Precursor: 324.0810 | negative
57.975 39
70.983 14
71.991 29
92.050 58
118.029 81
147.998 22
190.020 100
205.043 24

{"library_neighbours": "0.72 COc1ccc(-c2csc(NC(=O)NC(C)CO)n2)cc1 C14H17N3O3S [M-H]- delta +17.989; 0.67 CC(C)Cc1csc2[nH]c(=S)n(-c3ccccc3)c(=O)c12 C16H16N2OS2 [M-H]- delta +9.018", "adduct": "[M-H]-", "candidate_formulas": "C16H17ClFNO3 (+0.5 ppm), C17H15N3O2S (-0.7 ppm), C14H13F2N3O4 (+2.7 ppm), C12H10F3N7O (-5.0 ppm); 33 CHNOPSFCl formulas within 5 ppm", "formula": "C17H15N3O2S", "precursor_ion": "C17H14N3O2S-", "groups": "methoxy, urea, benzene ring, thiazole", "name": "1-(4-(4-methoxyphenyl)thiazol-2-yl)-3-phenylurea", "smiles": "COc1ccc(-c2csc(NC(=O)Nc3ccccc3)n2)cc1", "instrument": "Orbitrap ID-X", "collision_energy": "NCE 60"}
